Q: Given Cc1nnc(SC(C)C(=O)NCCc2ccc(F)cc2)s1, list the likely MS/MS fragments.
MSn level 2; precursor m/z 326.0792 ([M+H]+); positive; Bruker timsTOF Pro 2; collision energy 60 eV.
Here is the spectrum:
103.0546 1000
123.0607 536
77.0386 318
101.0172 139
99.0015 103
159.0040 76
109.0451 76
83.0606 52
97.0450 40
121.0443 37
102.0467 36
132.9889 30
118.0660 28
74.0061 21
Ion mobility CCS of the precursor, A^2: 165.3
